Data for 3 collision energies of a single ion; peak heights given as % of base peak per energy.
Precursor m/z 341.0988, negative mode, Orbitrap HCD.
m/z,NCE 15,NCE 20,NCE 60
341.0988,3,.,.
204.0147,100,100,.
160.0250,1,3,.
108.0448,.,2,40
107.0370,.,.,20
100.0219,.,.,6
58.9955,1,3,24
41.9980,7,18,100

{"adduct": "[M-H]-", "fragments": "108.0448 C6H6NO-; 107.0370 C6H5NO-; 58.9955 C2H3S-; 41.9980 CNO-", "formula": "C15H22N2O3S2", "smiles": "CCOc1ccccc1NC(=O)NCC1(O)CSCCSC1"}
